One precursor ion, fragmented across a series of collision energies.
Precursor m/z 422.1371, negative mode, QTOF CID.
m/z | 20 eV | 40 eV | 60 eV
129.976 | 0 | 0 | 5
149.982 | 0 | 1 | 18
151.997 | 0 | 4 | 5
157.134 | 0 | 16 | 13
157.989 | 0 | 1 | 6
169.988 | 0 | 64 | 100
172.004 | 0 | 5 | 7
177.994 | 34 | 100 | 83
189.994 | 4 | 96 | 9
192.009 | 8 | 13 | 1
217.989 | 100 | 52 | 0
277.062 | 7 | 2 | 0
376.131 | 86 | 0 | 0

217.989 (C8H3F3NOS-) dominates at low energy and 169.988 (C7H2F2NS-) at high energy.
What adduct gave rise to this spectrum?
[M+HCOO]-
Assign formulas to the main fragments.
376.131 C16H21F3N3O2S-; 217.989 C8H3F3NOS-; 189.994 C7H3F3NS-; 177.994 C6H3F3NS-; 169.988 C7H2F2NS-; 157.134 C8H17N2O-; 149.982 C7HFNS-
Molecular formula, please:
C16H22F3N3O2S
Output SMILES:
CCN(CC(=O)NC(C)(C)C)C(=O)CSc1ccc(C(F)(F)F)cn1
